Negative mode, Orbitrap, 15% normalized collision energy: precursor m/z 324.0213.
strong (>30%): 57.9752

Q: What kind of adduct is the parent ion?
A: [M-H]-
Q: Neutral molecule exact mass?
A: 325.0288
Q: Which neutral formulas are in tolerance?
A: C12H12N3O4PS (-0.1 ppm), C13H12ClN3O3S (-0.7 ppm), C11H8FN5O4S (+1.5 ppm), C14H7F4N3S (-3.4 ppm); 48 CHNOPSFCl formulas within 5 ppm
Q: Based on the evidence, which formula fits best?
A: C13H12ClN3O3S
Q: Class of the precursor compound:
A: Diazines / Pyrimidines and pyrimidine derivatives
Q: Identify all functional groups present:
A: amide; methoxy; benzene ring; pyrimidine; aryl chloride
Q: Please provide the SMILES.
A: COc1ccc(Cl)cc1-c1cc(=O)[nH]c(=S)n1CC(N)=O
